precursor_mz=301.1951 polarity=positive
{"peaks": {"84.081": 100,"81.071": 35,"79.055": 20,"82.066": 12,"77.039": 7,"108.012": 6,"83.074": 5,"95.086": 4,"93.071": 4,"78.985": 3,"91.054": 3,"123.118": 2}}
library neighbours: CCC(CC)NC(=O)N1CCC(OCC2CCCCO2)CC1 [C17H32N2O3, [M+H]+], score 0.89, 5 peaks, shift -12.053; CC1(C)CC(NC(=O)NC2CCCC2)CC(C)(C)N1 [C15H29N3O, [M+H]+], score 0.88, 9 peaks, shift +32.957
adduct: [M+H]+
candidate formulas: C23H24 (+0.1 ppm), C13H22F2N6 (+1.4 ppm), C15H28N2O2S (+2.2 ppm), C10H23F3N6O (-2.4 ppm); 14 CHNOPSFCl formulas within 10 ppm
formula: C15H28N2O2S
groups: secondary amine; sulfonamide; piperidine
smiles: CC1=CCCC(C)C1CNC1CCN(S(C)(=O)=O)CC1
name: N-[(2,6-dimethylcyclohex-2-en-1-yl)methyl]-1-methanesulfonylpiperidin-4-amine
instrument: Bruker timsTOF Pro 2
collision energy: 60 eV
ccs: 168.8
